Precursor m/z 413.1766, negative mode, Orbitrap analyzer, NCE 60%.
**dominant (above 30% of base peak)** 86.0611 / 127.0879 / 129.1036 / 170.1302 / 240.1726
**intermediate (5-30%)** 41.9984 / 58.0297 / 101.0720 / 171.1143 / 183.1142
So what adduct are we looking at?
[M+Cl]-
From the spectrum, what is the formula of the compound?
C19H27FN4O3
Give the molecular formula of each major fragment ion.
171.1143 C8H15N2O2-, 170.1302 C8H16N3O-, 129.1036 C6H13N2O-, 127.0879 C6H11N2O-, 86.0611 C4H8NO-
Identify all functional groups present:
amide; urea; benzene ring; piperidine; aryl fluoride
Annotated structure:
CC(C)C(=O)NCCNC(=O)C1CCCN(C(=O)Nc2ccccc2F)C1
